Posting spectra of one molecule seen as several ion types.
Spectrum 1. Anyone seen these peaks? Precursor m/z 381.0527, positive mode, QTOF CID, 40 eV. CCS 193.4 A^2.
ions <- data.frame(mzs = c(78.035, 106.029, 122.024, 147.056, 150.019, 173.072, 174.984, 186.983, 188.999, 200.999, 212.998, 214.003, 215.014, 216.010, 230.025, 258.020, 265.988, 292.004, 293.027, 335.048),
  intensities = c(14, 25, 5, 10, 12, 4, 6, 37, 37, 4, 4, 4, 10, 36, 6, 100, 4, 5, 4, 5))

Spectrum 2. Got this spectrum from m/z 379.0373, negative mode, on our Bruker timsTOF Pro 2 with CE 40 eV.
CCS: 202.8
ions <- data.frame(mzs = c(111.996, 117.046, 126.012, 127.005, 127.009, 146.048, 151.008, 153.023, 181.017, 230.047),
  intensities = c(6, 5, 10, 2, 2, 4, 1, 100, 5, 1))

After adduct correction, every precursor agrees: 380.0454 from 381.0527 as [M+H]+, 380.0446 from 379.0373 as [M-H]-.
FORMULA: C16H14Cl2N4O3
FRAGMENTS: from the [M+H]+ precursor, 258.020 C10H10Cl2N3O+; 216.010 C8H8Cl2N3+; 188.999 C7H7Cl2N2+; 186.983 C7H5Cl2N2+; 106.029 C6H4NO+
SMILES: c1(C(=O)N2CCN(c3ncc(Cl)cc3Cl)CC2)ccc(C(=O)O)nc1
